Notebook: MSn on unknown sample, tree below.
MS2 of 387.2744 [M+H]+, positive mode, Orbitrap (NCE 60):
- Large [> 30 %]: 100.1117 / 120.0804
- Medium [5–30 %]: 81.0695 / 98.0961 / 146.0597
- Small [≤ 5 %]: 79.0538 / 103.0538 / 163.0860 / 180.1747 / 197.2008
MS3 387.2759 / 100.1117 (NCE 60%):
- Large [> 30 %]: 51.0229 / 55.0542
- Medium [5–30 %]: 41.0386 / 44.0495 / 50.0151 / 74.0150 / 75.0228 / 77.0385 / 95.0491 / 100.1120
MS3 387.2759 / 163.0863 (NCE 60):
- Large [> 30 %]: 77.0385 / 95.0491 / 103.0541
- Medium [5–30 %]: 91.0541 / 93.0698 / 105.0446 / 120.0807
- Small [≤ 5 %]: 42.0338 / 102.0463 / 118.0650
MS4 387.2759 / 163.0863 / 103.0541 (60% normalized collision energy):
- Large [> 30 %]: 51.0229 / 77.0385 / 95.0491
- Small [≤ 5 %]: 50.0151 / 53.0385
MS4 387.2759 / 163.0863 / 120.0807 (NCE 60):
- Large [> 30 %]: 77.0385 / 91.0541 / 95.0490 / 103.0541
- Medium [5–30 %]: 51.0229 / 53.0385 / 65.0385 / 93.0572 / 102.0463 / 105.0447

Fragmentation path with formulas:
C22H35N4O2+, minus C16H21N3O2 gives C6H14N+
C22H35N4O2+, minus C13H24N2O gives C9H11N2O+, minus CH4N2O gives C8H7+
C22H35N4O2+, minus C13H24N2O gives C9H11N2O+, minus CHNO gives C8H10N+
Formula	C22H34N4O2
Smiles	CC1CCN(C2CCC(NC(=O)C(Cc3ccccc3)NC(N)=O)CC2)CC1
